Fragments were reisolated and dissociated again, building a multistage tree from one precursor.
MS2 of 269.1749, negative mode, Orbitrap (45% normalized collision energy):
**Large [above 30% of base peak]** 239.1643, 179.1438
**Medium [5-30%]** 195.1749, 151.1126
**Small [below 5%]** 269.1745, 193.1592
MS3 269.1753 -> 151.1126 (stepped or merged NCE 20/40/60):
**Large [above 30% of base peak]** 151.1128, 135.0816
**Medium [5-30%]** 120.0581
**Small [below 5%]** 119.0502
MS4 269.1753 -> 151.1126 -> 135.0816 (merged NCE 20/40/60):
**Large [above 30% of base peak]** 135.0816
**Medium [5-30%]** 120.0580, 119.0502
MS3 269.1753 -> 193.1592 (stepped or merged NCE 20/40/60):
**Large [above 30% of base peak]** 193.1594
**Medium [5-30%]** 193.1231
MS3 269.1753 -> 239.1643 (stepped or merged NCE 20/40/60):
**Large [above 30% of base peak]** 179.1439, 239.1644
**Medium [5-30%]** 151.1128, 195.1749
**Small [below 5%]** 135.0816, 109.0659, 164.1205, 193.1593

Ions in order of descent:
C15H25O4- -(C5H10O3)-> C10H15O- -(CH4)-> C9H11O-
C15H25O4- -(C2H4O3)-> C13H21O-
C15H25O4- -(CH2O)-> C14H23O3-
{"adduct": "[M-H]-", "formula": "C15H26O4", "class": "Lipids and lipid-like molecules > Prenol lipids > Monoterpenoids", "smiles": "CC1CCC2C(C)(C)CC(C)(CO)C2(O)C1C(=O)O"}
